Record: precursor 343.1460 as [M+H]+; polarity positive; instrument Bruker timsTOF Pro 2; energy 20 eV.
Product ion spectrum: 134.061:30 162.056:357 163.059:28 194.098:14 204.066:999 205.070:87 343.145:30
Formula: C19H19FN2O3
Smiles: CCN(C(=O)CCN1C(=O)COc2ccccc21)c1cccc(F)c1
Name: N-ethyl-N-(3-fluorophenyl)-3-(3-oxo-3,4-dihydro-2H-1,4-benzoxazin-4-yl)propanamide
